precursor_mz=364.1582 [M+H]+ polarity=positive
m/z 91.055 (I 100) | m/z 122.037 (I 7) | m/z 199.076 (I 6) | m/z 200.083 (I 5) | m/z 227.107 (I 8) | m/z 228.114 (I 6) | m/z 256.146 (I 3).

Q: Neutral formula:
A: C19H25NO4S
Q: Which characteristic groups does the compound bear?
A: sulfonamide, benzene ring
Q: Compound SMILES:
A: CCOc1ccc(OCC)c(S(=O)(=O)N(CC)Cc2ccccc2)c1
Q: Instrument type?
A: Bruker timsTOF Pro 2
Q: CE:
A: 40 eV
Q: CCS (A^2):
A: 180.5
